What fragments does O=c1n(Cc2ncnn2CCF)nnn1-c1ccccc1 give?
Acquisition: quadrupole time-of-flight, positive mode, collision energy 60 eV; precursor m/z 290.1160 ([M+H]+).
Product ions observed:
| MZ | intensity | Annotation |
| ---: | ---: | ---: |
| 69.046 | 0.208 |  |
| 70.041 | 0.749 | C2H4N3+ |
| 77.039 | 0.225 | C6H5+ |
| 82.041 | 0.886 |  |
| 87.036 | 0.307 |  |
| 92.050 | 0.184 |  |
| 97.051 | 0.174 |  |
| 116.061 | 0.105 | C4H7FN3+ |
| 119.038 | 0.095 |  |
| 119.060 | 0.326 |  |
| 128.062 | 1.000 | C5H7FN3+ |
| 147.054 | 0.133 |  |
CCS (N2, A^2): 164.6
